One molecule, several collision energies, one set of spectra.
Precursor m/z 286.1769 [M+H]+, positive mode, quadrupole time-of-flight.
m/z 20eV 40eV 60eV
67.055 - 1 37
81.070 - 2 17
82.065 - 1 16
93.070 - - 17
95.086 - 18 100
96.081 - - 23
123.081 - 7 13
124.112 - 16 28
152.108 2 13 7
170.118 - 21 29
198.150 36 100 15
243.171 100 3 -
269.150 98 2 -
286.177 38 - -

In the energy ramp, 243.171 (C12H23N2O3+) starts as the base peak and 95.086 (C7H11+) ends as it.
Main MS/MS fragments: 269.150 C13H21N2O4+; 243.171 C12H23N2O3+; 198.150 C11H20NO2+; 170.118 C9H16NO2+; 152.108 C9H14NO+; 124.112 C8H14N+; 123.081 C8H11O+; 96.081 C6H10N+
From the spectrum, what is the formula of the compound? C13H23N3O4
SMILES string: CCOC(=O)C1CCC(C)N(CC(=O)NC(N)=O)C1C
